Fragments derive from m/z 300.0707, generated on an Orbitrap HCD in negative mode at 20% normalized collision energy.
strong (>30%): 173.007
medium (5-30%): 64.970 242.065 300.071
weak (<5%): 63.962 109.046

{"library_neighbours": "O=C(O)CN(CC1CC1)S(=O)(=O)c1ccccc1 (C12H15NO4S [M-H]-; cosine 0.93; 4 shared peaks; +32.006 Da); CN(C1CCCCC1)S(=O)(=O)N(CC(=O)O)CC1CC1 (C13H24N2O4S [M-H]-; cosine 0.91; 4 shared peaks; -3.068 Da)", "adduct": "[M-H]-", "neutral_mass": "301.0784", "formula": "C13H16FNO4S", "smiles": "Fc1ccc(C)c(S(=O)(=O)N(CC(=O)O)CC2CC2)c1", "name": "2-[N-(cyclopropylmethyl)-5-fluoro-2-methylbenzenesulfonamido]acetic acid"}
